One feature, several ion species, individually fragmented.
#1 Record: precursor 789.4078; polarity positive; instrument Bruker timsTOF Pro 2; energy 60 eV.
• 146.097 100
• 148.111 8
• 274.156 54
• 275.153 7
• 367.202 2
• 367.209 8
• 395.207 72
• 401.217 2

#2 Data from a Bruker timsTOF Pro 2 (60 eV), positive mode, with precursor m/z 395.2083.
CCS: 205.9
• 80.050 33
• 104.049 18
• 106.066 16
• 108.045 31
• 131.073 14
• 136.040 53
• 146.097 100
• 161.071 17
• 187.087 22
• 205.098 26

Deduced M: 394.2003 from 789.4078 as [2M+H]+; 394.2010 from 395.2083 as [M+H]+.
Best-fit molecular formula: C22H26N4O3. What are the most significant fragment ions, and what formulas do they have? from the [M+H]+ precursor, 205.098 C11H13N2O2+, 146.097 C10H12N+, 136.040 C7H6NO2+, 108.045 C6H6NO+, 80.050 C5H6N+. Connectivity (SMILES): Cn1ccc(C(=O)N2CCN(C3CCCN(c4ccccc4)C3=O)CC2)cc1=O.
